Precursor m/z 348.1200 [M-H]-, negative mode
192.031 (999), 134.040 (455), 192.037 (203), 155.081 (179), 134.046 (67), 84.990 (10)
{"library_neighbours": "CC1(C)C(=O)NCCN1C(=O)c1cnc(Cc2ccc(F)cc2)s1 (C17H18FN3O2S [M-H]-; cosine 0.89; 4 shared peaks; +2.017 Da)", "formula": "C17H20FN3O2S", "smiles": "CC(C)NC(=O)CCNC(=O)c1cnc(Cc2ccc(F)cc2)s1", "instrument": "Bruker timsTOF Pro 2", "collision_energy": "40 eV", "ccs": "188.4"}
